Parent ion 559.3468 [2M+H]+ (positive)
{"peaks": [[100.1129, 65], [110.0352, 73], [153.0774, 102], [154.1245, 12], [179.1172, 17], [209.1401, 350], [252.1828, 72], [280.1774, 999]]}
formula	C13H21N5O2
rdbe	6
smiles	CC(C)CN1CCN(C(=O)c2cnn(C)n2)C(C)C1=O
name	3-methyl-4-(2-methyl-2H-1,2,3-triazole-4-carbonyl)-1-(2-methylpropyl)piperazin-2-one
instrument	Bruker timsTOF Pro 2
collision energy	20/40/60 eV combined
ccs	226.6
